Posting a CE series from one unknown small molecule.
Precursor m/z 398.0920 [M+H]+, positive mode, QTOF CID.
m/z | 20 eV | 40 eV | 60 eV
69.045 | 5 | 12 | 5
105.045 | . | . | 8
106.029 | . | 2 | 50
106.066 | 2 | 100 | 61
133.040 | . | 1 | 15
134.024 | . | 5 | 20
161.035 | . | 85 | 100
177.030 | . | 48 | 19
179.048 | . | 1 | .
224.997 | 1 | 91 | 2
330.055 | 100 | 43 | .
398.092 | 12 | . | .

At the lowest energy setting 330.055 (C15H12N3O4S+) is the base peak; at the highest, 161.035 (C8H5N2O2+) is.
Fragments: 330.055 C15H12N3O4S+, 224.997 C8H5N2O4S+, 161.035 C8H5N2O2+, 133.040 C7H5N2O+, 106.066 C7H8N+, 69.045 C3H5N2+
Formula: C18H15N5O4S
Smiles: O=c1[nH]c(=O)c2cc(S(=O)(=O)Nc3ccc(Cn4ccnc4)cc3)ccc2[nH]1
